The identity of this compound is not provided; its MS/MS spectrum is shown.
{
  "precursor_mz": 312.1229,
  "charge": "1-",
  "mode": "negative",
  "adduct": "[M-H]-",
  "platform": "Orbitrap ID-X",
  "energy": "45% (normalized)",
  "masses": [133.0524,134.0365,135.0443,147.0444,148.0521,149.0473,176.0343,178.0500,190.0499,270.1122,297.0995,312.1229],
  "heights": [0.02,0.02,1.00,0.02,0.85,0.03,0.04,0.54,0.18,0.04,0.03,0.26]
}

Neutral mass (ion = [M-H]-): 312.1229 + 1.0073 = 313.1302 Da.
We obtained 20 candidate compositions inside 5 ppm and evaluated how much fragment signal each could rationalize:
C12H20N5O3P -0.6 ppm, 99%
C11H16FN7O3 +1.0 ppm, 99%
C13H20ClN5O2 -1.2 ppm, 71%
C18H19NO4 -3.9 ppm, 100%
C14H15N7O2 +4.6 ppm, 70%
Given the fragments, C18H19NO4 is the most plausible formula (-3.9 ppm; RDBE 10).
Top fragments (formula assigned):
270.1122 C16H16NO3-, loss of C2H2O
190.0499 C10H8NO3-, loss of C8H10O
178.0500 C9H8NO3-, loss of C9H10O
176.0343 C9H6NO3-, loss of C9H12O
148.0521 C9H8O2-, loss of C9H10NO2
135.0443 C8H7O2-, loss of C10H11NO2
What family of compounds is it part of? Benzenoids / Phenols
Here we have N-Caffeoyl O-methyltyramine, C18H19NO4, whose SMILES is COc1ccc(CCNC(=O)C=Cc2ccc(O)c(O)c2)cc1.
